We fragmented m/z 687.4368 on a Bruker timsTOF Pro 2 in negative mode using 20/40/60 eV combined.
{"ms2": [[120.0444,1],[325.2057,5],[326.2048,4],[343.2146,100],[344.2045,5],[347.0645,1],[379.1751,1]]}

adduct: [2M-H]-
neutral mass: 344.2212
formula: C19H28N4O2
fragments: 343.2146 C19H27N4O2-, 325.2057 C19H25N4O-
groups: alcohol, secondary amine, benzene ring
smiles: Cc1nnc(C2CC(O)C(CNCc3ccc(OC(C)C)cc3)C2)[nH]1
